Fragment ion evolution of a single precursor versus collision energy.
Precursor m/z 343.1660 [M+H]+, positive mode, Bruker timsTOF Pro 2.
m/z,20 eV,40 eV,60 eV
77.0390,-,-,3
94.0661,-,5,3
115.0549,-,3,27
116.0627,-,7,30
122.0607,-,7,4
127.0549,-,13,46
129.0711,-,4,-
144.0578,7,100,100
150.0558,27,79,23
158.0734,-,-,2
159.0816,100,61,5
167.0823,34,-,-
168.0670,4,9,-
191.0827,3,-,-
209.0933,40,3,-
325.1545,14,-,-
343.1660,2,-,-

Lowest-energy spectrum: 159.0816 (C11H11O+) on top. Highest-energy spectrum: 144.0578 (C10H8O+) on top.
{"fragments": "325.1545 C19H21N2O3+; 209.0933 C10H13N2O3+; 167.0823 C8H11N2O2+; 159.0816 C11H11O+; 150.0558 C8H8NO2+; 144.0578 C10H8O+; 127.0549 C10H7+; 116.0627 C9H8+", "formula": "C19H22N2O4", "smiles": "COc1cccc(C2CC(O)CN2C(=O)c2coc(CC3CC3)n2)c1"}
